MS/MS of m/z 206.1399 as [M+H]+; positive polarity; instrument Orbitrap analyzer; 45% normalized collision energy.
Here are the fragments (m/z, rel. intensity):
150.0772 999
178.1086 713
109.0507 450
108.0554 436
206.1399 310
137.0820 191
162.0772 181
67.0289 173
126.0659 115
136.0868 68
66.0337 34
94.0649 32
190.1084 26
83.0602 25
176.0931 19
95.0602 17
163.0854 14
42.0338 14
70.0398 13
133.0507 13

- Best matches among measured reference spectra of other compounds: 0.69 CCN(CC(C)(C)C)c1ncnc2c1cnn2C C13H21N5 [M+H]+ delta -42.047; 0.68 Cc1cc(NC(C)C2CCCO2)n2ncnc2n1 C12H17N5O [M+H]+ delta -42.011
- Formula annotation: C10H15N5
- Which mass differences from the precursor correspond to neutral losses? C2H4 (ethylene) to 178.1086
- Chemical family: Triazolopyrimidines
- Title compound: trapidil
- Structure, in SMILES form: CCN(CC)c1cc(C)nc2ncnn12
